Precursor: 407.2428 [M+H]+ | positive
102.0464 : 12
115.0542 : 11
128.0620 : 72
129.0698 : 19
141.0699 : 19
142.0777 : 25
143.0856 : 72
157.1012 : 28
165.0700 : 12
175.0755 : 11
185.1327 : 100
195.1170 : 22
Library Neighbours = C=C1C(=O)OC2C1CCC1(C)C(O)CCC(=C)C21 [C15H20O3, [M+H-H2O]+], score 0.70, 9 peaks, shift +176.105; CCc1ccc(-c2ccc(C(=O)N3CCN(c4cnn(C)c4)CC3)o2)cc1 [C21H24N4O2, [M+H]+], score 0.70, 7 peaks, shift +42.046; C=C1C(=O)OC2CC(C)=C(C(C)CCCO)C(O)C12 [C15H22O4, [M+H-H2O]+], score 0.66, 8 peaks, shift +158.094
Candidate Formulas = C23H34O6 (0.0 ppm), C16H32ClFN8O (-4.0 ppm), C14H33F3N6O2S (+4.3 ppm); 28 CHNOPSFCl formulas within 5 ppm
Formula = C23H34O6
Precursor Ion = C23H35O6+
Rdbe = 7
Groups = ester, lactone
Smiles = C=C1C(=O)OC2CC(C)=C(C(C)CCCOC(C)=O)C(OC(=O)CC(C)CC)C12
Instrument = Orbitrap ID-X, MSn scans merged into one pseudo-MS2
Collision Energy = stepped or merged NCE 20/30/40/60
